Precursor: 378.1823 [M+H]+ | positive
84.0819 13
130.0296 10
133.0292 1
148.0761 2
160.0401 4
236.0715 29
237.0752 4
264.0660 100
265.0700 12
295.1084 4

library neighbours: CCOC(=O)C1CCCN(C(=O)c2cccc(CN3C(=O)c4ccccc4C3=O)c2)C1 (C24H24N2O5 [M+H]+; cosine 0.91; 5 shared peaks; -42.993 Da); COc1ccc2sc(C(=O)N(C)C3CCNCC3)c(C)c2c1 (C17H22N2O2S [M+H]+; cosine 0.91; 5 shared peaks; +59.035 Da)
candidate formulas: C11H28FN5O6S (+1.6 ppm), C22H23N3O3 (+2.9 ppm), C13H28N7O2PS (-3.3 ppm), C18H29ClFNO4 (-5.0 ppm), C17H23F4N3O2 (+6.3 ppm); 71 CHNOPSFCl formulas within 10 ppm
formula: C22H23N3O3
groups: amide; imide; secondary amine; benzene ring; piperidine
smiles: CN(C(=O)c1cccc(CN2C(=O)c3ccccc3C2=O)c1)C1CCNCC1
instrument: Bruker timsTOF Pro 2
collision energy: 40 eV
ccs: 199.3
